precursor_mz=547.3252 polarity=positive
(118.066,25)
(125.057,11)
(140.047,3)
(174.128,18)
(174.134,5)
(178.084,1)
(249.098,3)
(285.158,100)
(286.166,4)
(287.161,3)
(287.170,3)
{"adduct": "[2M+Na]+", "neutral_mass": "262.1681", "formula": "C15H22N2O2", "fragments": "285.158 C15H22N2NaO2+; 140.047 C8H7NNa+; 118.066 C8H8N+", "smiles": "O=C(CN(C)C(=O)C(C)(C)C)Nc1ccc(C)cc1", "instrument": "Bruker timsTOF Pro 2", "collision_energy": "60 eV", "ccs": "235.8"}
